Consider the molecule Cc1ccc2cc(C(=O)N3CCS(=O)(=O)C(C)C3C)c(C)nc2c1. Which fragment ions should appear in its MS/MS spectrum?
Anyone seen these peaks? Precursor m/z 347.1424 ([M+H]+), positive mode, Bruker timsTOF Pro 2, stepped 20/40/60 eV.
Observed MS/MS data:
(127.055, 2) (128.062, 6) (129.070, 14) (141.058, 11) (143.073, 4) (154.065, 2) (156.081, 56) (158.094, 10) (171.105, 4) (184.076, 36) (186.092, 32) (347.143, 100)
Ion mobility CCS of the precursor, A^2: 184.5
